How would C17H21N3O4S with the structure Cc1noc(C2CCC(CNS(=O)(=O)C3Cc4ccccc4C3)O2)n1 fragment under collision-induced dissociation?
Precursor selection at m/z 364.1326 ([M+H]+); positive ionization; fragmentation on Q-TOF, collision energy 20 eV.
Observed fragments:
| m/z | rel. int. |
|---|---|
| 115.054 | 21 |
| 117.070 | 892 |
| 167.082 | 74 |
| 184.109 | 664 |
| 300.171 | 38 |
| 364.134 | 999 |
CCS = 177.6
